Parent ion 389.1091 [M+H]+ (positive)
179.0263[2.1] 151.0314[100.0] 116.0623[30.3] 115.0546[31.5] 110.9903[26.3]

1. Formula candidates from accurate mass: C17H16N4O7 (-0.2 ppm), C20H21ClN2O2S (+1.5 ppm), C16H19F6O2P (-2.2 ppm), C18H20N4O2S2 (-2.4 ppm), C19H20ClF3O3 (-9.0 ppm); 165 CHNOPSFCl formulas within 10 ppm
2. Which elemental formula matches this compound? C20H21ClN2O2S
3. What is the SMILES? C1(C(=O)N2CCCN(C(=O)c3ccsc3)CC2)(c2cccc(Cl)c2)CC1
4. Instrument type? Bruker timsTOF Pro 2
5. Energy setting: 40 eV
6. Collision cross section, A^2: 179.6
